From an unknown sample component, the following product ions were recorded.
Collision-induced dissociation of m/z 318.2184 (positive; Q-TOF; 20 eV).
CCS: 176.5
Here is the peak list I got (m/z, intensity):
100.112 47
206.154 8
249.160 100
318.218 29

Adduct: [M+H]+
Formula: C18H27N3O2
Smiles: C=C1CN(C(=O)NCc2ccccc2OCCN(CC)CC)C1
